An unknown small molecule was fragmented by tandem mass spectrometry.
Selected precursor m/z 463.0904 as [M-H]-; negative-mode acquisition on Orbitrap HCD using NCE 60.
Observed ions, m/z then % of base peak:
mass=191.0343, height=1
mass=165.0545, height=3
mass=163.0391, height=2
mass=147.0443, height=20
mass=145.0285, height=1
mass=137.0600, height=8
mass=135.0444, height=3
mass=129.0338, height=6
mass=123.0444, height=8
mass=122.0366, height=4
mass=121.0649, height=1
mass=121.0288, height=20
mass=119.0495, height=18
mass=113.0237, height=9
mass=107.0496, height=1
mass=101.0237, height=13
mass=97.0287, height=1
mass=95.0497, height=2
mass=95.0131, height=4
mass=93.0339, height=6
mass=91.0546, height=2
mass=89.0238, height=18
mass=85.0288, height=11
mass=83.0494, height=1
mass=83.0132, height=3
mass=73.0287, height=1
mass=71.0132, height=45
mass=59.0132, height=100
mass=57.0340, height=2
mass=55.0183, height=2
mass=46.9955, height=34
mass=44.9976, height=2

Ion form [M-H]-; neutral M computed as 463.0904 + 1.0073 = 464.0977.
Considering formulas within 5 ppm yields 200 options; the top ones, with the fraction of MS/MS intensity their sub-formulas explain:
C23H20N4O3S2 0.0 ppm, 100%
C15H16N10O6S +0.4 ppm, 100%
C19H25FO8S2 +0.4 ppm, 100%
C24H26Cl2O3S -0.6 ppm, 100%
C18H24O12S -2.5 ppm, 100%
Result: C18H24O12S (-2.5 ppm, RDBE 7). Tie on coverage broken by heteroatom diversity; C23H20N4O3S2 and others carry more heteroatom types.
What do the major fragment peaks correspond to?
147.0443 C9H7O2-, loss of C9H16O10S
121.0288 C7H5O2-, loss of C11H18O10S
71.0132 C3H3O2-, loss of C15H20O10S
59.0132 C2H3O2-, loss of C16H20O10S; acetate or sugar cross-ring ion
46.9955 CH3S-, loss of C17H20O12
Which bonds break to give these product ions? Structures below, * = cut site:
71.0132 *C=C(*)C(=O)O
Which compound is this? paederosidic acid, C18H24O12S, SMILES CSC(=O)OCC1=CC(O)C2C(C(=O)O)=COC(OC3OC(CO)C(O)C(O)C3O)C12.
NP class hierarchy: Terpenoids; Monoterpenoids; Iridoids monoterpenoids
Give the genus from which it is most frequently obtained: Paederia
